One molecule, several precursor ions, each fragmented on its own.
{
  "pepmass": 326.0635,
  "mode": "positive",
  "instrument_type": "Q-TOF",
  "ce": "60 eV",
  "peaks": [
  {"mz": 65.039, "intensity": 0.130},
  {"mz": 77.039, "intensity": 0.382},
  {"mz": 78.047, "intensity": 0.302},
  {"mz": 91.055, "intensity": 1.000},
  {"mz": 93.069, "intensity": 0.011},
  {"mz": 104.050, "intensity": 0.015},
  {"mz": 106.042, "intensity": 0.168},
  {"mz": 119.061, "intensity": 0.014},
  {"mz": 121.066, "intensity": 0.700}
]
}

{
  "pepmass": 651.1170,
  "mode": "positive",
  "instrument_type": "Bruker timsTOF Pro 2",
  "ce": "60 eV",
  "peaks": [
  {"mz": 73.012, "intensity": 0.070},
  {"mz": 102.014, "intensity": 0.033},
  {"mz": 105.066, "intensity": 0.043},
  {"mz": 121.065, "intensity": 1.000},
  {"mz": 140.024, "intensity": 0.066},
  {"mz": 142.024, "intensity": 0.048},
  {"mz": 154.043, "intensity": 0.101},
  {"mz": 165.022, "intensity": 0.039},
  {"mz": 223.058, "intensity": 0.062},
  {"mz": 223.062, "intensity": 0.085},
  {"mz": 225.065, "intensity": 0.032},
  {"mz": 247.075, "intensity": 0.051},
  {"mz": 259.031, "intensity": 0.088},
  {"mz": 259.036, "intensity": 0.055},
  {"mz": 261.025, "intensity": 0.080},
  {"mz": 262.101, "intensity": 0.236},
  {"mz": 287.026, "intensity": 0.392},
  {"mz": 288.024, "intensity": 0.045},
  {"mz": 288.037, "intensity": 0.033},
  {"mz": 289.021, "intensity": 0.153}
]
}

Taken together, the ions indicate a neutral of 325.0562 from 326.0635 as [M+H]+, 325.0549 from 651.1170 as [2M+H]+.
Question: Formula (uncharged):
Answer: C13H15N3O3S2
Question: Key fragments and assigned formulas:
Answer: from the [M+H]+ precursor, 121.066 C8H9O+, 91.055 C7H7+, 78.047 C6H6+, 77.039 C6H5+, 65.039 C5H5+
Question: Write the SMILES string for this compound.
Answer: C=CCNc1nnc(S(=O)(=O)Cc2cccc(OC)c2)s1
